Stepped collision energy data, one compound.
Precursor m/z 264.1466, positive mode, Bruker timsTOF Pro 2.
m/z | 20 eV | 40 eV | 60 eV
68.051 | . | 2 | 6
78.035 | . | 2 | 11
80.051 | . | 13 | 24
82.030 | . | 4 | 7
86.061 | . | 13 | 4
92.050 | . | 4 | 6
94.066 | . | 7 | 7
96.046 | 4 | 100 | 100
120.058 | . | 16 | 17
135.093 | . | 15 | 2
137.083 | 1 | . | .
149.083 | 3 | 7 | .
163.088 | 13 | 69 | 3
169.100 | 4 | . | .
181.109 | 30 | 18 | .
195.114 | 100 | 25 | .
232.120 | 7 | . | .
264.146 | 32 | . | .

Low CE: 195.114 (C10H15N2O2+) most intense. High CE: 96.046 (C5H6NO+) most intense.
Identify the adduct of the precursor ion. [M+H]+. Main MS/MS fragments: 195.114 C10H15N2O2+, 181.109 C8H13N4O+, 163.088 C9H11N2O+, 135.093 C8H11N2+, 120.058 C6H6N3+, 96.046 C5H6NO+, 86.061 C4H8NO+, 80.051 C5H6N+. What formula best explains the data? C12H17N5O2. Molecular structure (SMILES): n1oc(CN2CC(OC)CC2c2ncn[nH]2)cc1C.
